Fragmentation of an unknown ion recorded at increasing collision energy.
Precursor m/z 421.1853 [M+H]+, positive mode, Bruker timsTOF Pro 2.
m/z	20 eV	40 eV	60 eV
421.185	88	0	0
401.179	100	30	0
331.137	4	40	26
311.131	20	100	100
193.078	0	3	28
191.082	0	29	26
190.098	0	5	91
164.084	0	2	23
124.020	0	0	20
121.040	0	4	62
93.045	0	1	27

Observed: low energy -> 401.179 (C21H23F2N4O2+) base peak; high energy -> 311.131 (C17H16FN4O+) base peak.
FRAGMENTS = 401.179 C21H23F2N4O2+; 331.137 C17H17F2N4O+; 311.131 C17H16FN4O+; 191.082 C10H11N2O2+; 121.040 C6H5N2O+; 93.045 C5H5N2+
FORMULA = C21H23F3N4O2
SMILES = CC(C)C(=O)Nc1cc(C(=O)N2CCN(c3ccc(C(F)(F)F)cc3)CC2)ccn1
NAME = 2-methyl-N-(4-{4-[4-(trifluoromethyl)phenyl]piperazine-1-carbonyl}pyridin-2-yl)propanamide
